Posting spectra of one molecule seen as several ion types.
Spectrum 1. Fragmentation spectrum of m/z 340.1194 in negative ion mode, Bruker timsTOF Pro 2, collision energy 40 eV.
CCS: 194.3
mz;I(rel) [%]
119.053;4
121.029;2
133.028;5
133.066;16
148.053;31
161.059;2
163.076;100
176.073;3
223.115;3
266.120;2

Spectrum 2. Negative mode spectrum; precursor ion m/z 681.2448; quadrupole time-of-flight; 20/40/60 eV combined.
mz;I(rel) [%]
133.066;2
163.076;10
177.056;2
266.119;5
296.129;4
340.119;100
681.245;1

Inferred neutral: 341.1267 from 340.1194 as [M-H]-, 341.1260 from 681.2448 as [2M-H]-
Q: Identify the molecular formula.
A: C19H19NO5
Q: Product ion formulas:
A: from the [2M-H]- precursor, 340.119 C19H18NO5-, 296.129 C18H18NO3-, 266.119 C17H16NO2-, 163.076 C10H11O2-
Q: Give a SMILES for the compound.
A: O=C(NCc1cccc(C(=O)O)c1)C1COc2cc(OC)ccc2C1
